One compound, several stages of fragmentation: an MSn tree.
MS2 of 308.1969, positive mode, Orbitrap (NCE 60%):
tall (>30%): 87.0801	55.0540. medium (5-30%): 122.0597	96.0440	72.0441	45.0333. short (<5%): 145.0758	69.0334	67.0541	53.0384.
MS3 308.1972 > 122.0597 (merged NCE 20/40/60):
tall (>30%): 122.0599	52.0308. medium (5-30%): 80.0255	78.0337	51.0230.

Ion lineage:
C16H26N3O3+ -(C9H18N2O2)-> C7H8NO+
- Which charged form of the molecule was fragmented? [M+H]+
- Give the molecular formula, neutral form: C16H25N3O3
- In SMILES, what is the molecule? COCC(C)(C)C(=O)N1CCCC(c2noc(C3CC3)n2)C1
